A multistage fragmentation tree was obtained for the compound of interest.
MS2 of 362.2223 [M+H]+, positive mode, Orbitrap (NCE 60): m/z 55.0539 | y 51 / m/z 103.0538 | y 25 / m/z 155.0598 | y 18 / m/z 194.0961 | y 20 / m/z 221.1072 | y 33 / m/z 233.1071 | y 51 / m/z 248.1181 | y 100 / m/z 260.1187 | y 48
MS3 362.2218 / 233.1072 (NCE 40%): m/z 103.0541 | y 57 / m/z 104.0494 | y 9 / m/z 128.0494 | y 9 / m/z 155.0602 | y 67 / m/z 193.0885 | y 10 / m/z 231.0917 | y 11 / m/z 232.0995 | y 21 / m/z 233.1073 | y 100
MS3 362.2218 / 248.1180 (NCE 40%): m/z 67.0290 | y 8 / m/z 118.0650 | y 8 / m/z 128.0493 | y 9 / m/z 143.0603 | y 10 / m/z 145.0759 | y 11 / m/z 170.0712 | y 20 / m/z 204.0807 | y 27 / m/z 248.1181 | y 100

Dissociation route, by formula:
C23H28N3O+, minus C7H15NO gives C16H13N2+
C23H28N3O+, minus C7H14O gives C16H14N3+
Q: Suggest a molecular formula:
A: C23H27N3O
Q: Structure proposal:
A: CC(C)N(CCCCO)c1cnc(-c2ccccc2)c(-c2ccccc2)n1
